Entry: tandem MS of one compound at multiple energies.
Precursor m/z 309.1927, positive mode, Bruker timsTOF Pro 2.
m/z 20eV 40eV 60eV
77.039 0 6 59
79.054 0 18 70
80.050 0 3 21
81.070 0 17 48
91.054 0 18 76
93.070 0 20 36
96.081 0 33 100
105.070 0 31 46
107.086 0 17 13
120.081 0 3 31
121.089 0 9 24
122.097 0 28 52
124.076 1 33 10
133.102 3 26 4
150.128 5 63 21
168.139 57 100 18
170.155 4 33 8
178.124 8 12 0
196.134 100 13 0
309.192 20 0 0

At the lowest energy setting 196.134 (C11H18NO2+) is the base peak; at the highest, 96.081 (C6H10N+) is.
What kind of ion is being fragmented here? [M+H]+. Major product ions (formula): 196.134 C11H18NO2+, 178.124 C11H16NO+, 170.155 C10H20NO+, 168.139 C10H18NO+, 150.128 C10H16N+, 133.102 C10H13+, 124.076 C7H10NO+, 122.097 C8H12N+. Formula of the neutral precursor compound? C15H24N4O3. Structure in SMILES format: C1(CC2CCOC2)CCCN(C(=O)NCc2nonc2C)C1. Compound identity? N-[(4-methyl-1,2,5-oxadiazol-3-yl)methyl]-3-[(oxolan-3-yl)methyl]piperidine-1-carboxamide.
